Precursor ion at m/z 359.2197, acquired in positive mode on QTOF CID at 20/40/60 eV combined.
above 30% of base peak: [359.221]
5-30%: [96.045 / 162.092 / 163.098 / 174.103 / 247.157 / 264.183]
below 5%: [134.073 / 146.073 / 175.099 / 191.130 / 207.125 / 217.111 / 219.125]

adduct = [M+H]+
formula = C18H26N6O2
groups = amide; secondary amine; aniline nitrogen; pyrrolidine; pyrimidine
smiles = Cc1cc(CNC2CCN(c3nc(C(=O)N(C)C)nc(C)c3C)C2)on1
